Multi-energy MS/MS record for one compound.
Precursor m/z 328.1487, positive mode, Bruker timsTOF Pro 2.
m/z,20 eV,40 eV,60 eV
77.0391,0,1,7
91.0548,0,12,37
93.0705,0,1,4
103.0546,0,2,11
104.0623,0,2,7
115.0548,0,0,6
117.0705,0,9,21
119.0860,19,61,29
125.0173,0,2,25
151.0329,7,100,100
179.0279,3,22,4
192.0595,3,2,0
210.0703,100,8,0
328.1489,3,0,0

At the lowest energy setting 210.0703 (C9H12N3OS+) is the base peak; at the highest, 151.0329 (C7H7N2S+) is.
Q: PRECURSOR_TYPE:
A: [M+H]+
Q: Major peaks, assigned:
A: 210.0703 C9H12N3OS+, 179.0279 C8H7N2OS+, 151.0329 C7H7N2S+, 125.0173 C5H5N2S+, 119.0860 C9H11+, 117.0705 C9H9+, 103.0546 C8H7+, 91.0548 C7H7+
Q: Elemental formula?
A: C18H21N3OS
Q: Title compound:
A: N-methyl-2-{2-methylimidazo[2,1-b][1,3]thiazol-6-yl}-N-[1-(2-methylphenyl)ethyl]acetamide
Q: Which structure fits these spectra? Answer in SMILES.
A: Cc1cn2cc(CC(=O)N(C)C(C)c3ccccc3C)nc2s1
